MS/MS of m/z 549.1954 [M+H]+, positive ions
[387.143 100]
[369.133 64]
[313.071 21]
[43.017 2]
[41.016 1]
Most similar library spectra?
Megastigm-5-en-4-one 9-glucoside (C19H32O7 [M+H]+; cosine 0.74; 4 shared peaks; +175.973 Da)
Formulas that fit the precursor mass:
C18H29ClF4N8O5 (-0.8 ppm), C17H33Cl2F2N10O2P (+1.9 ppm), C27H32O12 (-2.3 ppm), C27H23F3N8O2 (-2.7 ppm), C25H32ClF3N2O6 (-3.6 ppm); 285 CHNOPSFCl formulas within 5 ppm
Which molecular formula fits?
C27H32O12
Any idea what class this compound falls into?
Phenylpropanoids and polyketides > Flavonoids
Groups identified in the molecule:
phenol, alcohol, methoxy, glycoside, benzene ring
Proposed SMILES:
COc1ccc(-c2oc3c(CCC(C)(C)O)c(OC4OC(CO)C(O)C(O)C4O)cc(O)c3c(=O)c2O)cc1
Name:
Maohuoside A
Instrument:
Orbitrap ID-X
CE:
NCE 30
